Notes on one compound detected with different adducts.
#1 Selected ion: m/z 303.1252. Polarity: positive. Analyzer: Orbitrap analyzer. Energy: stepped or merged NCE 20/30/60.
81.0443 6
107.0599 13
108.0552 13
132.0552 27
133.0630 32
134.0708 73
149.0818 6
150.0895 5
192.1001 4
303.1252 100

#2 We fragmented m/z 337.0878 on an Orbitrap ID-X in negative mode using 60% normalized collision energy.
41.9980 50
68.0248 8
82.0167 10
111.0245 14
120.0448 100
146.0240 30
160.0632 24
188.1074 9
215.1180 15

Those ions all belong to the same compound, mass 302.1179 from 303.1252 as [M+H]+, 302.1184 from 337.0878 as [M+Cl]-.
Formula	C15H15FN4O2
Fragments	from the [M+Cl]- precursor, 41.9980 CNO-
Smiles	O=C(COc1ccc(F)cc1)NC1CN(c2cnccn2)C1
